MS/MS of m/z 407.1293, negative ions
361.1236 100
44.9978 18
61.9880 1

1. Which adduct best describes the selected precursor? [M+HCOO]-
2. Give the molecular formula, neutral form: C18H20ClFN4O
3. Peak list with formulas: 361.1236 C18H19ClFN4O-
4. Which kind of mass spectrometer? Orbitrap ID-X
5. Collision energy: NCE 20
